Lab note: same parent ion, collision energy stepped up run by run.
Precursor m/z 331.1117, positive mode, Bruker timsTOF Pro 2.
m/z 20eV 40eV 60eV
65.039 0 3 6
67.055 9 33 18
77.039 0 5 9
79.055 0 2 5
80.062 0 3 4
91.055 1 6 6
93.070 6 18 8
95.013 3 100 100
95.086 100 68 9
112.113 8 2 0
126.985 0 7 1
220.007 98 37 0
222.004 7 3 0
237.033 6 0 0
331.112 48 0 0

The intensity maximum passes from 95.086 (C7H11+) at low energy to 95.013 (C5H3O2+) at high energy.
What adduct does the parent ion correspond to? [M+H]+. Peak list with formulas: 220.007 C10H6NO3S+; 95.086 C7H11+; 95.013 C5H3O2+; 93.070 C7H9+; 67.055 C5H7+. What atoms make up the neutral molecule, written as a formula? C17H18N2O3S. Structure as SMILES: O=C(Nc1ccc(C(=O)NC(C2CC2)C2CC2)s1)c1ccco1.
